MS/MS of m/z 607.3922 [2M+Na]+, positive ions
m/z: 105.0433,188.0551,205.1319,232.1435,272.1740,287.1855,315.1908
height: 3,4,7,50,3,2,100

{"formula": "C14H24N6O", "precursor_ion": "C28H48N12NaO2+", "fragments": "315.1908 C14H24N6NaO+; 205.1319 C10H18N2NaO+; 188.0551 C6H7N5NaO+", "rdbe": "6", "groups": "urea", "smiles": "CC1CCCC(C)C1NC(=O)NCc1nnnn1C1CC1", "instrument": "Bruker timsTOF Pro 2", "collision_energy": "60 eV", "ccs": "249.7"}
